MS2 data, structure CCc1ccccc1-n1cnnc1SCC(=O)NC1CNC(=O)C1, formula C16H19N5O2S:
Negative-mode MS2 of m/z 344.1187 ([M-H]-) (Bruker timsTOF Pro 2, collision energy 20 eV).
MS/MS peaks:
82.029 (57), 98.990 (143), 125.036 (172), 141.066 (171), 141.070 (44), 145.076 (26), 171.024 (517), 172.089 (37), 204.060 (999), 218.076 (231), 244.053 (27), 244.057 (55), 261.082 (755), 262.079 (20), 344.118 (183)
Collision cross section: 182.5
